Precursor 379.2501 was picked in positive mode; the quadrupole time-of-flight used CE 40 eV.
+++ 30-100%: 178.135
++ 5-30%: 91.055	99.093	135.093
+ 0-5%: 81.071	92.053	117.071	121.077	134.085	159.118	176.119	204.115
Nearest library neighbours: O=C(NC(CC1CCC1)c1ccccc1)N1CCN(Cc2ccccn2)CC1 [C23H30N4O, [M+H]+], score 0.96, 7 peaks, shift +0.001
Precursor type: [M+H]+
Which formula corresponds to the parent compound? C23H30N4O
Can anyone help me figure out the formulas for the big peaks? 178.135 C10H16N3+, 176.119 C10H14N3+, 135.093 C8H11N2+, 99.093 C5H11N2+, 91.055 C7H7+
Indicative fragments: 91.055 = benzyl/tropylium
Inferred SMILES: O=C(NC(c1ccccc1)C1CCCC1)N1CCN(Cc2ccccn2)CC1
